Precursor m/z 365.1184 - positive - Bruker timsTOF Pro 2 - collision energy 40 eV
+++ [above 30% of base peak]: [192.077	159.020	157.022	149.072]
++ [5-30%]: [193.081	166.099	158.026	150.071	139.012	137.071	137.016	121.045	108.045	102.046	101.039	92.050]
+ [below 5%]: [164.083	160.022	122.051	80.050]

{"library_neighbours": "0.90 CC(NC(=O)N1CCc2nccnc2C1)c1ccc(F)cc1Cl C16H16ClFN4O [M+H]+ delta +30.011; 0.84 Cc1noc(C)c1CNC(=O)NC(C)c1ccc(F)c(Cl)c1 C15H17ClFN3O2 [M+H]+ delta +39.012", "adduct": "[M+H]+", "formula": "C17H18ClFN4O2", "smiles": "CC(NC(=O)N1CCc2c(ncn(C)c2=O)C1)c1ccc(F)cc1Cl"}
